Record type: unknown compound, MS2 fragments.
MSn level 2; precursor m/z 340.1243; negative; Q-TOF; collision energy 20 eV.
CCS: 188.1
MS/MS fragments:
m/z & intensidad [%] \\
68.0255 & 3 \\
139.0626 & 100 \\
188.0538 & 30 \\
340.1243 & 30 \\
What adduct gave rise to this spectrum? [M-H]-. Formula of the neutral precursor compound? C17H19N5OS. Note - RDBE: 11. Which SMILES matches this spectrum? Cc1sc(CCNC(=O)C(C)n2cncn2)nc1-c1ccccc1.
